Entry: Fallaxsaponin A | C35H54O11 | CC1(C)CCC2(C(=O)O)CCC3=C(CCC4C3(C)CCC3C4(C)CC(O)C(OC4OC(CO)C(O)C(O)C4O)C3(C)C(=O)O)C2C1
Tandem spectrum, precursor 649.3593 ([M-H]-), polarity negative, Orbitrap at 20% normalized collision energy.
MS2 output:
649.359 100
425.306 97 C28H41O3-
179.055 85 C6H11O6-
119.034 49 C4H7O4-
101.024 38 C4H5O3-
89.024 96 C3H5O3-
71.013 32 C3H3O2-
59.013 47 C2H3O2-
